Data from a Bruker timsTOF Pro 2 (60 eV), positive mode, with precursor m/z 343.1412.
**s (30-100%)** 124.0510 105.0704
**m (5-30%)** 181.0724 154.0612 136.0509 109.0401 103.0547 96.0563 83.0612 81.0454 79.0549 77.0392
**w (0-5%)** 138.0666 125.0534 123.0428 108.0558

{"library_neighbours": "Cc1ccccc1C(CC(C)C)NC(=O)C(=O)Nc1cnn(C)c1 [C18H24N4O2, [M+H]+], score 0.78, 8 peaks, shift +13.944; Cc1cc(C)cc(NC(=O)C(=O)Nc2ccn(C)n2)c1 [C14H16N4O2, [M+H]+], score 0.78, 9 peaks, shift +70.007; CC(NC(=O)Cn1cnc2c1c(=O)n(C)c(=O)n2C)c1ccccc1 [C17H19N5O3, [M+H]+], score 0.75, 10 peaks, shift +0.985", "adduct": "[M+H]+", "neutral_mass": "342.1328", "candidate_formulas": "C13H26O8S (-2.7 ppm), C17H18N4O4 (+3.3 ppm), C13H20FN6O2P (-8.8 ppm); 65 CHNOPSFCl formulas within 10 ppm", "formula": "C17H18N4O4", "smiles": "Cn1c(=O)c2c(ncn2CC(=O)OCCc2ccccc2)n(C)c1=O"}
